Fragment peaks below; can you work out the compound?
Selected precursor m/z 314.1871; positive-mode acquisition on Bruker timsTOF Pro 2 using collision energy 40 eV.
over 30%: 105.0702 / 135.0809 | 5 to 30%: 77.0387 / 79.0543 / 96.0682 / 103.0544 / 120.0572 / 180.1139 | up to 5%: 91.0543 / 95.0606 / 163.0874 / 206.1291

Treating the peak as [M+H]+ leaves a neutral of 314.1871 - 1.0073 = 313.1798 Da.
Elemental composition C18H23N3O2 (+2.5 ppm, RDBE 9), picked from 25 formulas within 10 ppm.
Identify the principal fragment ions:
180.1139 C9H14N3O+, loss of C9H10O
135.0809 C9H11O+, loss of C9H13N3O
105.0702 C8H9+, loss of C10H15N3O2
103.0544 C8H7+, loss of C10H17N3O2
79.0543 C6H7+, loss of C12H17N3O2
Annotation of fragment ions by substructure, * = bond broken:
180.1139 *Nc1ccc(N2CCOCC2)cn1
135.0809 *C(C)c1ccccc1OC
105.0702 *c1ccccc1C(*)C
103.0544 *c1ccccc1C(*)C
Formula C18H23N3O2 - structure COc1ccccc1C(C)Nc1ccc(N2CCOCC2)cn1.
